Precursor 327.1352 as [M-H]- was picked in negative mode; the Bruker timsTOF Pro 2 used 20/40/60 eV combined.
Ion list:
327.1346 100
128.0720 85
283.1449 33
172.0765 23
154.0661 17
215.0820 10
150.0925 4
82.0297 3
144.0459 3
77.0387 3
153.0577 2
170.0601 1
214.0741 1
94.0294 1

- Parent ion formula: C18H19N2O4-
- What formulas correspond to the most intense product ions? 283.1449 C17H19N2O2-; 172.0765 C11H10NO-; 128.0720 C6H10NO2-
- So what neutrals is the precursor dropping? CO2 (carbon dioxide) to 283.1449
- Candidate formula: C18H20N2O4
- Ring/double-bond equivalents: 10
- Functional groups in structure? carboxylic acid, amide, benzene ring, piperidine
- What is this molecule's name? 1-[3-(5-phenyl-1,3-oxazol-2-yl)propanoyl]piperidine-3-carboxylic acid
- Elucidated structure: c1nc(CCC(=O)N2CCCC(C(=O)O)C2)oc1-c1ccccc1
